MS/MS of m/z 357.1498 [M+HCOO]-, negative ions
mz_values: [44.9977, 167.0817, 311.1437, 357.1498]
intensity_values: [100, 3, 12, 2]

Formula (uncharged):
C15H24N2O3S
Peak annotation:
311.1437 C15H23N2O3S-
Double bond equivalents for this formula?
5
Proposed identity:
3-(3,5-Dimethyl-1,2-oxazol-4-yl)-N-[(4-methoxythian-4-yl)methyl]propanamide
Putative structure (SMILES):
C1CSCCC1(CNC(=O)CCc1c(C)noc1C)OC
MS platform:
Orbitrap ID-X
CE:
stepped or merged NCE 15/20/60
